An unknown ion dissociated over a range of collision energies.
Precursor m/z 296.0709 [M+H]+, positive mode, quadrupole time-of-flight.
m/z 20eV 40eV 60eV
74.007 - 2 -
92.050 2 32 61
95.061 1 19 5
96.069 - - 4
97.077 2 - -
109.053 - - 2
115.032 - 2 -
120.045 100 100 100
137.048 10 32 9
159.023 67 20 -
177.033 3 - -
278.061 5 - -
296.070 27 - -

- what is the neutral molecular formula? C12H13N3O4S
- SMILES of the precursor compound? Cc1nc(S(=O)(=O)Nc2ccc(C(=O)O)cc2)cn1C
